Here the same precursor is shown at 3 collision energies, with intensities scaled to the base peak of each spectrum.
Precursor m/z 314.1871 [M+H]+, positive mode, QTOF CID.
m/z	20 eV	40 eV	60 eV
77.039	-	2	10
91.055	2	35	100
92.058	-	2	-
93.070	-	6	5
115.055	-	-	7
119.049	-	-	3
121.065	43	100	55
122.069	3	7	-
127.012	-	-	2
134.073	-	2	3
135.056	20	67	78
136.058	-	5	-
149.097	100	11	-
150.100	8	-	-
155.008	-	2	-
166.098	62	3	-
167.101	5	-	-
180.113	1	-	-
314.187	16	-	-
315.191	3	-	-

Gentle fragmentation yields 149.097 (C10H13O+) as the main ion, while stronger fragmentation makes 91.055 (C7H7+) the main ion.
1. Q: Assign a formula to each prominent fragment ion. 166.098 C8H12N3O+, 149.097 C10H13O+, 135.056 C7H7N2O+, 121.065 C8H9O+, 91.055 C7H7+
2. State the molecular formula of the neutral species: C18H23N3O2
3. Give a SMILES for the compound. COc1ccccc1CC(C)N(C)C(=O)c1cc2n(n1)CCC2
